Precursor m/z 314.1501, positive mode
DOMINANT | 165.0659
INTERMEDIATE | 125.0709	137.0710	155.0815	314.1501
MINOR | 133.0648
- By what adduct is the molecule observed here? [M+H]+
- Formula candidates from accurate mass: C17H19N3O3 (+0.6 ppm), C11H25Cl2N5O (-2.5 ppm), C9H23N5O5S (+2.7 ppm), C14H26ClF2NS (-4.6 ppm), C12H28ClN3S2 (+4.8 ppm); 18 CHNOPSFCl formulas within 5 ppm
- State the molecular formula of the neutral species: C17H19N3O3
- Which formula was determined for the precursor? C17H20N3O3+
- Peak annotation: 165.0659 C8H9N2O2+, 137.0710 C7H9N2O+, 125.0709 C6H9N2O+
- Neutral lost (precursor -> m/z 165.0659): C9H11NO
- DBE: 10
- Inferred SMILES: Cc1c(C)ncn(CC(=O)NCC2COc3ccccc32)c1=O
- Instrument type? Orbitrap ID-X
- Energy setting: NCE 30%
